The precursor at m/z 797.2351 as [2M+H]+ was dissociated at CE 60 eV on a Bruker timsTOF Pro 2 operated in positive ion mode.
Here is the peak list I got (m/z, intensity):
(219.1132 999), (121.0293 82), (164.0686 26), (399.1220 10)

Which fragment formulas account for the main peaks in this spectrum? 219.1132 C12H15N2O2+; 121.0293 C7H5O2+. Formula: C20H19ClN4O3. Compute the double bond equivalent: 13. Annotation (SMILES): O=C(c1cccc(O)c1)N1CCN(Cc2nnc(-c3ccccc3Cl)o2)CC1.
